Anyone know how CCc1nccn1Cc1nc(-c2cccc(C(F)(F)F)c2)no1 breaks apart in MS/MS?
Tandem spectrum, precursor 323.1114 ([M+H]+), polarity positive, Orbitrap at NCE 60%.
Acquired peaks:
LARGE [>30%]:
109.0756
MEDIUM [5-30%]:
81.0443,110.0834,137.0706,145.0256,199.0477
SMALL [<5%]:
69.0443,82.0647,95.0600,97.0756,133.0757,173.0321
